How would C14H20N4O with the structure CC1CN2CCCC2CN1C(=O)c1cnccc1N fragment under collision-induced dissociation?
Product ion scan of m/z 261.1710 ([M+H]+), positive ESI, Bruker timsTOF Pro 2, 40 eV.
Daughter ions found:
<masses>121.040 123.056 78.034 141.139 124.113 139.123 84.081 93.045 96.081 161.071 261.172 192.114 175.088 137.107 110.097 95.060 244.144 138.116</masses>
<heights>100 46 36 34 19 16 16 15 9 9 8 7 6 6 6 5 4 4</heights>
<ion>"C6H5N2O+" "C6H7N2O+" "C5H4N+" "C8H17N2+" "C8H14N+" "C8H15N2+" "C5H10N+" "C5H5N2+" "C6H10N+" "C9H9N2O+" "C14H21N4O+" "C10H14N3O+" "C10H11N2O+" "C8H13N2+" "C7H12N+" "C5H7N2+" "C14H18N3O+" "C8H14N2+"</ion>
Collision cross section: 164.0
